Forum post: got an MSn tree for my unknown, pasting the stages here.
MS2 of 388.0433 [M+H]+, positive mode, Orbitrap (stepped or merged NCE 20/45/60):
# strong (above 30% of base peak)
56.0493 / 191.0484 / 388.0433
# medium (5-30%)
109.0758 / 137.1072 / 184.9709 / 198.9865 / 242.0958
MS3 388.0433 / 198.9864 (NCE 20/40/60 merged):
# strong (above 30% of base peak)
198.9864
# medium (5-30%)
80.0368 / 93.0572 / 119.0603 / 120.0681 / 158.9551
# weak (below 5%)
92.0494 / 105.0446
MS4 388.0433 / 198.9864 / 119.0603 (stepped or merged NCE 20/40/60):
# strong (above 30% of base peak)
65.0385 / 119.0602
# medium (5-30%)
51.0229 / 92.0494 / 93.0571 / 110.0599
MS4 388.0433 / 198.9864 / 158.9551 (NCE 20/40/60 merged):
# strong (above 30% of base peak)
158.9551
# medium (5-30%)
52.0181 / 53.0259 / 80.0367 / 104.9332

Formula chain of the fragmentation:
C13H19BrN5O2S+, minus C6H11N3O2S gives C7H8BrN2+, minus BrH gives C7H7N2+
C13H19BrN5O2S+, minus C6H11N3O2S gives C7H8BrN2+, minus C3H4 gives C4H4BrN2+
FORMULA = C13H18BrN5O2S
SMILES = CCn1cc(S(=O)(=O)N2CC(Cn3cc(Br)cn3)C2)nc1C
NAME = 4-({3-[(4-bromo-1H-pyrazol-1-yl)methyl]azetidin-1-yl}sulfonyl)-1-ethyl-2-methyl-1H-imidazole
